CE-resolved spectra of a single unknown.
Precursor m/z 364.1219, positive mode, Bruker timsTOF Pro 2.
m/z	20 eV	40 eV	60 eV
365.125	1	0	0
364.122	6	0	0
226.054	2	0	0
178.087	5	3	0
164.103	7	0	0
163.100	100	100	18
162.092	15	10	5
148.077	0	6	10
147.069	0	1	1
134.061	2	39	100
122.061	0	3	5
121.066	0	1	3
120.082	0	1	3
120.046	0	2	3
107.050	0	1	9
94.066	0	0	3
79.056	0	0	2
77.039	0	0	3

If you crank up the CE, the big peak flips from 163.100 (C10H13NO+) to 134.061 (C8H8NO+).
1. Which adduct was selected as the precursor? [M+H]+
2. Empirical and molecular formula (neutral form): C18H21NO5S
3. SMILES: COc1ccc(OC)c(S(=O)(=O)N2CC(C)Oc3cc(C)ccc32)c1
4. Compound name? 4-(2,5-dimethoxybenzenesulfonyl)-2,7-dimethyl-3,4-dihydro-2H-1,4-benzoxazine
